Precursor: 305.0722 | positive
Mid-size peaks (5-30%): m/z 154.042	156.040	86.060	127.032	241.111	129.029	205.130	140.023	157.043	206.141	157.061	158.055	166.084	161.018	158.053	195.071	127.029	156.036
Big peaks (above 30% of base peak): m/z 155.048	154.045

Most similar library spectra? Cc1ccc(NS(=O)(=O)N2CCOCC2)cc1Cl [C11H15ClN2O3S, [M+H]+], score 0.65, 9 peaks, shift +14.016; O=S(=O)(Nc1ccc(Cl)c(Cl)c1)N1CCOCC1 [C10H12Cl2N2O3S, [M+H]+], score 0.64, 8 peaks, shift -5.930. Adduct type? [M+H]+. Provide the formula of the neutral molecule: C12H17ClN2O3S. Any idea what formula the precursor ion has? C12H18ClN2O3S+. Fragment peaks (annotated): 154.042 C8H9ClN+, 127.032 C7H8Cl+, 86.060 C4H8NO+. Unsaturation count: 5. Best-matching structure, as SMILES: CCc1ccc(NS(=O)(=O)N2CCOCC2)cc1Cl. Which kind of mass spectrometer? Bruker timsTOF Pro 2. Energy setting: 20 eV. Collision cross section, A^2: 165.1.
